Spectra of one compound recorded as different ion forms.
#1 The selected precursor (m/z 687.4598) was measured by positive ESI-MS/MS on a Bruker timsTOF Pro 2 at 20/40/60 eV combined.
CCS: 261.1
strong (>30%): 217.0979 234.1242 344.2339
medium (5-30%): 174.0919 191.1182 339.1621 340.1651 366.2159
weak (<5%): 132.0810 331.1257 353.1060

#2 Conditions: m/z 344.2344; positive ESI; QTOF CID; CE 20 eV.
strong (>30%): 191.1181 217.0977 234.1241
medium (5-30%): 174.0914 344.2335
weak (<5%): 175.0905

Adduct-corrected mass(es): 343.2263 from 687.4598 as [2M+H]+, 343.2271 from 344.2344 as [M+H]+.
Which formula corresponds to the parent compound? C20H29N3O2. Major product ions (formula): from the [2M+H]+ precursor, 344.2339 C20H30N3O2+; 234.1242 C12H16N3O2+; 217.0979 C12H13N2O2+; 191.1182 C11H15N2O+; 174.0919 C11H12NO+. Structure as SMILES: CC(=O)Nc1cccc2c1CCN(C(=O)NC1CCCCCCC1)C2.
